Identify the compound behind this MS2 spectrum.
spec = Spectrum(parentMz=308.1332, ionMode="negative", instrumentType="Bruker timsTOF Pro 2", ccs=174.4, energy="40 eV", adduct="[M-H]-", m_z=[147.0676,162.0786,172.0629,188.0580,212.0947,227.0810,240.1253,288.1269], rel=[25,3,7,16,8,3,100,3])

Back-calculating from [M-H]-, 308.1332 + 1.0073 yields a neutral mass of 309.1405 Da.
formula_candidates=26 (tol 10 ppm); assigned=C14H17F2N5O; error=+1.2 ppm; rdbe=8
Here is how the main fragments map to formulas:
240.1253 C13H14N5-, loss of CH2F2O
212.0947 C11H10N5-, loss of C3H6F2O
188.0580 C8H6N5O-, loss of C6H10F2
172.0629 C8H6N5-, loss of C6H10F2O
147.0676 C7H7N4-, loss of C7H9F2NO
Match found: C14H17F2N5O / Cn1ccnc1-c1cc(NC(=O)C2(C(F)F)CCCC2)[nH]n1
